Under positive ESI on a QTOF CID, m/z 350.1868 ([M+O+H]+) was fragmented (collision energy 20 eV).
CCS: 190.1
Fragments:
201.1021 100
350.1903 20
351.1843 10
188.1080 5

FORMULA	C21H23N3O
FRAGMENTS	201.1021 C12H13N2O+, 188.1080 C12H14NO+
SMILES	O=C(NCCCN1CCc2ccccc2C1)c1cc2ccccc2[nH]1
NAME	N-[3-(1,2,3,4-tetrahydroisoquinolin-2-yl)propyl]-1H-indole-2-carboxamide
